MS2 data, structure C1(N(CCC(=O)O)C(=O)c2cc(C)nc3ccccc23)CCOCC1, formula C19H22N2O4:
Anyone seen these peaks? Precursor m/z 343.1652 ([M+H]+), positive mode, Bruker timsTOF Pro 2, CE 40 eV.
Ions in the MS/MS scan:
[259.108 (1000); 144.081 (853); 199.087 (799); 343.165 (403); 143.074 (267); 170.061 (141); 187.087 (125); 142.066 (103); 271.145 (75); 160.077 (58); 172.076 (35); 185.107 (28)]
